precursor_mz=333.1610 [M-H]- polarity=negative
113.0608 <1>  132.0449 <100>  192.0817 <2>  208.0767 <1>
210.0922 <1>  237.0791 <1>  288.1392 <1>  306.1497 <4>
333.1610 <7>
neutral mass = 334.1681
formula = C21H22N2O2
neutral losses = CHN (hydrogen cyanide) to 306.1497
smiles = N#CCc1ccc(OCc2cccc(NC(=O)C3CCCC3)c2)cc1
instrument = Orbitrap ID-X, MSn scans merged into one pseudo-MS2
collision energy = merged NCE 15/20/40/60
